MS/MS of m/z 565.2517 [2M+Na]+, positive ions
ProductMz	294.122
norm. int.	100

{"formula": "C15H17N3O2", "instrument": "Bruker timsTOF Pro 2", "collision_energy": "40 eV", "ccs": "250.7"}
